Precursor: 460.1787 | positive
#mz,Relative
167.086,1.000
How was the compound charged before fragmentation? [M+H]+. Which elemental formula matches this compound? C27H26ClN3O2. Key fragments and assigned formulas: 167.086 C13H11+. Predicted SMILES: O=C1CC(N2CCN(C(c3ccccc3)c3ccccc3)CC2)C(=O)N1c1ccccc1Cl. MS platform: Orbitrap ID-X. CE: 15% (normalized).
